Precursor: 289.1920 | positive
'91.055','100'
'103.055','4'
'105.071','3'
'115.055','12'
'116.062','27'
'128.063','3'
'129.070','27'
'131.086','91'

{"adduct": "[M+H]+", "formula": "C17H24N2O2", "diagnostic_ions": "91.055 = benzyl/tropylium", "smiles": "C1CC1c1ccccc1CN1CCCC(O)(CC(N)=O)C1", "name": "2-{1-[(2-cyclopropylphenyl)methyl]-3-hydroxypiperidin-3-yl}acetamide", "instrument": "Bruker timsTOF Pro 2", "collision_energy": "40 eV"}
